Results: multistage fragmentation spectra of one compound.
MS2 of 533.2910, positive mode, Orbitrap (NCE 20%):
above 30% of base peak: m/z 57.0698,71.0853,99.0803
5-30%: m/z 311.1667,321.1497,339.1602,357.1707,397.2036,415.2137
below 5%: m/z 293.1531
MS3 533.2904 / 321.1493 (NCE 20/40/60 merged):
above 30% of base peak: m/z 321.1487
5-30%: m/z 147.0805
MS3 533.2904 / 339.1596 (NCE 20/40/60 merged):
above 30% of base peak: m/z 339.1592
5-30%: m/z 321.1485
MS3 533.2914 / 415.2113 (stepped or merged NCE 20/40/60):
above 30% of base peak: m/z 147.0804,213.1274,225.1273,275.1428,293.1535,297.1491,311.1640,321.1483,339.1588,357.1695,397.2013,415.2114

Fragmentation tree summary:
C30H42FO7+, minus C12H20O3 gives C18H22FO4+
C30H42FO7+, minus C9H19FO3 gives C21H23O4+
C30H42FO7+, minus C6H11FO gives C24H31O6+
ADDUCT	[M+H]+
FORMULA	C30H41FO7
SMILES	C(=O)(COC(=O)CC(C)(C)C)C12OC(C)(C)OC1CC1C3CCC4=CC(=O)C=CC4(C)C3(F)C(O)CC12C
NAME	Triamcinolone hexacetonide
